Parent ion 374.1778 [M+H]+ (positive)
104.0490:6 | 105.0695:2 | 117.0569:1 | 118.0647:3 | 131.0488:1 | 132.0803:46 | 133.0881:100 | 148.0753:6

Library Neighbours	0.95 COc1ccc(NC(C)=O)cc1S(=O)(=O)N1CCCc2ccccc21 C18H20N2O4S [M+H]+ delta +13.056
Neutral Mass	373.1712
Formula	C21H27NO3S
Fragments	133.0881 C9H11N+; 132.0803 C9H10N+; 104.0490 C7H6N+
Smiles	CCOc1cc(C)c(C(C)C)cc1S(=O)(=O)N1CCCc2ccccc21
Instrument	Orbitrap ID-X
Collision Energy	60% (normalized)
